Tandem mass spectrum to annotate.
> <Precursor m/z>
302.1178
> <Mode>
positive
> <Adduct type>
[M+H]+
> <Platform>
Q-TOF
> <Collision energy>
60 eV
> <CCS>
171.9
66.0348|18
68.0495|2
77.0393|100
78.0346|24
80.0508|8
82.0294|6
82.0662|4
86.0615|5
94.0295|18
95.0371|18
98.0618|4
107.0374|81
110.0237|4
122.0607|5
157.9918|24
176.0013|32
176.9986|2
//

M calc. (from [M+H]+): 302.1178 - 1.0073 = 301.1105 Da
formula_candidates=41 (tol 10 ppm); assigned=C12H19N3O4S; error=+3.0 ppm; rdbe=5
Here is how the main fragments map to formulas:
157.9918 C5H4NO3S+, loss of C7H16N2O
107.0374 C6H5NO+, loss of C6H15N2O3S
95.0371 C5H5NO+, loss of C7H15N2O3S
94.0295 C5H4NO+, loss of C7H16N2O3S
80.0508 C5H6N+, loss of C7H14N2O4S
78.0346 C5H4N+, loss of C7H16N2O4S
66.0348 C4H4N+, loss of C8H16N2O4S
Fragment-to-structure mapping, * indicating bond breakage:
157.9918 *Oc1ccc(S(*)(=O)=O)cn1
107.0374 *COc1ccc(*)cn1
95.0371 *Oc1ccc(*)cn1
94.0295 *Oc1ccc(*)cn1
It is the C12H19N3O4S compound drawn as CCOc1ccc(S(=O)(=O)N2CCOC(CN)C2)cn1.
